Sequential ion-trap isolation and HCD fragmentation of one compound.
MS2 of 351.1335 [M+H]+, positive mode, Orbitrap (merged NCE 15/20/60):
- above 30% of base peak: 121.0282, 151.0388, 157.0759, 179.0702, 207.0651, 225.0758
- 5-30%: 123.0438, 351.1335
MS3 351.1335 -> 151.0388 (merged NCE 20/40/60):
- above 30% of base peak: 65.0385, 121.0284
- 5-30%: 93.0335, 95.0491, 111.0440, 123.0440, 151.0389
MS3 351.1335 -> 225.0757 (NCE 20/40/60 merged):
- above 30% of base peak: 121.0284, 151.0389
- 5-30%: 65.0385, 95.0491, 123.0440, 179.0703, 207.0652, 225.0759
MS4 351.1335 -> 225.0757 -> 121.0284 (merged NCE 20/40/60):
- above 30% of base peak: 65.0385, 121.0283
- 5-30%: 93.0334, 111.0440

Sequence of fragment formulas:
C20H19N2O4+ -(C12H12N2O)-> C8H7O3+
FORMULA: C20H18N2O4
SMILES: CCOC(=O)COc1ccccc1C(=O)c1cnn(-c2ccccc2)c1
